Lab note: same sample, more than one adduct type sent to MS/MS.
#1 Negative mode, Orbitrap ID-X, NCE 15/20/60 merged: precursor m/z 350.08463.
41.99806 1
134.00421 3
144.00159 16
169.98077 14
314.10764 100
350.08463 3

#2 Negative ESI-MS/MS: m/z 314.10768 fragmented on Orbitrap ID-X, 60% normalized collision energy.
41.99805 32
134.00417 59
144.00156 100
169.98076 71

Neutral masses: 315.1152 from 350.08463 as [M+Cl]-, 315.1150 from 314.10768 as [M-H]-.
Which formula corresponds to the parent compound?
C14H19ClFN3O2
What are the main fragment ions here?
from the [M-H]- precursor, 144.00156 C6H4ClFN-, 134.00417 C7HFNO-, 41.99805 CNO-
Enter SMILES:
CC(O)CN1CCN(C(=O)Nc2cc(F)cc(Cl)c2)CC1
